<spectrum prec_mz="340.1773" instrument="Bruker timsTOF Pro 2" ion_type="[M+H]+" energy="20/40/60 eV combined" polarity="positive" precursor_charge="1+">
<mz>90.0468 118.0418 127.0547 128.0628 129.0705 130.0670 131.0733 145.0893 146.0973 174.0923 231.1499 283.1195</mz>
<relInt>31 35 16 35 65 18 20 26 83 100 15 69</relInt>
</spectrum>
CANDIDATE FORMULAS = C9H23FN9O2P (+1.1 ppm), C18H21N5O2 (+1.5 ppm), C15H22FN5O3 (-1.9 ppm), C13H19F2N9 (-9.2 ppm); 34 CHNOPSFCl formulas within 10 ppm
FORMULA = C18H21N5O2
GROUPS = amide, benzene ring
SMILES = Cc1n[nH]nc1C(=O)N(Cc1ccc(C(=O)NC2CC2)cc1)C1CC1
